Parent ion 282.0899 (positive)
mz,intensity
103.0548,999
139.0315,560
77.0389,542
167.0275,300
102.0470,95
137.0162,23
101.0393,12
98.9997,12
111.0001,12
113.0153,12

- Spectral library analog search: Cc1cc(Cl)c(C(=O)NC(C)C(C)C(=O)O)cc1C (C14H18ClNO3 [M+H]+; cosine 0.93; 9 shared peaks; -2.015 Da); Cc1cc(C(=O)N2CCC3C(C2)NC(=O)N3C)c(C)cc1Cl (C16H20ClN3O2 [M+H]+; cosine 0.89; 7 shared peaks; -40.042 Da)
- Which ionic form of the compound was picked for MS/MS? [M+H]+
- Based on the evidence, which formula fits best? C14H16ClNO3
- Class-specific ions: 77.0389 = phenyl
- Proposed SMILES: c1(C)cc(Cl)c(C(=O)NC2CC(C(=O)O)C2)cc1C
- MS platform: Bruker timsTOF Pro 2
- CE: 60 eV
